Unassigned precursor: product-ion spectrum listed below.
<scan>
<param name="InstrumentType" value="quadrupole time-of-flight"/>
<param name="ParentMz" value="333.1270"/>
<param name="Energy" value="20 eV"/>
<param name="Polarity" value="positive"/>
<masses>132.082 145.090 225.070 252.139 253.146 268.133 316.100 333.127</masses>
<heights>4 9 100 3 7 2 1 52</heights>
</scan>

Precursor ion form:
[M+H]+
Provide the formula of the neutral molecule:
C17H20N2O3S
Structural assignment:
Cc1ccccc1OCCN1CCc2cc(S(N)(=O)=O)ccc21
